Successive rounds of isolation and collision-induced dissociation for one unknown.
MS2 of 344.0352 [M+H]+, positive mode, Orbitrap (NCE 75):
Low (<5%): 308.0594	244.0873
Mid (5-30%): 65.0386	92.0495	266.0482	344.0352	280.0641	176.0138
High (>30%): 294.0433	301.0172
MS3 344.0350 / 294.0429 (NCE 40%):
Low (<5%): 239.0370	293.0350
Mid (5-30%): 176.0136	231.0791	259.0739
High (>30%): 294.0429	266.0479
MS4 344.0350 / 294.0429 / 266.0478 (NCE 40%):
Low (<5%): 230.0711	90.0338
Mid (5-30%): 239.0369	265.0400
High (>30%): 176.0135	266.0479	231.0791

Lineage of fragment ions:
C17H12Cl2N3O+, minus CH3Cl gives C16H9ClN3O+, minus CO gives C15H9ClN3+
formula: C17H11Cl2N3O
smiles: Cn1c(=O)c(-c2nc3ccccc3[nH]2)c(Cl)c2cc(Cl)ccc21
name: 3-(1H-benzimidazol-2-yl)-4,6-dichloro-1-methyl-2(1H)-quinolinone
